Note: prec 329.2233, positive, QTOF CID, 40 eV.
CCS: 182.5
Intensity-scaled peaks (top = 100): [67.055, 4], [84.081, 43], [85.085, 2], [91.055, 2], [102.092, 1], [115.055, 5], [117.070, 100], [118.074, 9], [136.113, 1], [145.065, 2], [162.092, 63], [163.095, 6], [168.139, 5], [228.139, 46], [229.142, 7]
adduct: [M+H]+
formula: C20H28N2O2
smiles: COC1CCN(C2CCCC2NC(=O)C2Cc3ccccc3C2)C1
